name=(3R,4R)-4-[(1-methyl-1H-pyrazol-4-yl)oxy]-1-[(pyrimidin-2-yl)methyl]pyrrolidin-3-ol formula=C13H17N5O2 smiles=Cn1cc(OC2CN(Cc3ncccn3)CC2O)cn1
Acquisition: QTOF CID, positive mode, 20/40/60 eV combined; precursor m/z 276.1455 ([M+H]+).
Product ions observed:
68.050  3
80.050  6
81.045  6
82.066  8
93.045  9
94.053  35
95.061  11
122.072  76
133.077  3
160.088  19
162.103  35
178.098  7
196.109  3
258.134  2
276.146  100
Ion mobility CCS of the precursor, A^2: 165.0
